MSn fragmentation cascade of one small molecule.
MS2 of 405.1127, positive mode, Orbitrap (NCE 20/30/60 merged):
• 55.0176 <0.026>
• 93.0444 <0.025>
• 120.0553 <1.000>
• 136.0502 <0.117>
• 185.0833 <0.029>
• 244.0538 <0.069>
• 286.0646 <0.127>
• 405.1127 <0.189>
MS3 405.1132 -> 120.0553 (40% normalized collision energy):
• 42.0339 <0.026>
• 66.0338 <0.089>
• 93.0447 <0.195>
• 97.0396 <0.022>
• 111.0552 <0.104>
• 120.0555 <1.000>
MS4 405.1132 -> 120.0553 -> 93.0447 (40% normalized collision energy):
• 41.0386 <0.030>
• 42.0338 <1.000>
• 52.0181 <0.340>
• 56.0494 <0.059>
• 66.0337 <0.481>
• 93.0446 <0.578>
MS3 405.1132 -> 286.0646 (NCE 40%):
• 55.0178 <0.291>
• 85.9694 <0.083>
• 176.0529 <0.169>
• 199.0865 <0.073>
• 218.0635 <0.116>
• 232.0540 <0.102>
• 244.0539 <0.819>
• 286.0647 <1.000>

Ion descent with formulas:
C20H17N6O2S+ -(C14H11N3O2S)-> C6H6N3+ -(CHN)-> C5H5N2+
C20H17N6O2S+ -(C6H5N3)-> C14H12N3O2S+
1. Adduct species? [M+H]+
2. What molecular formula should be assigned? C20H16N6O2S
3. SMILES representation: Cc1sc(NC(=O)c2nccn3ccnc23)nc1-c1ccc2c(c1)CCC(=O)N2
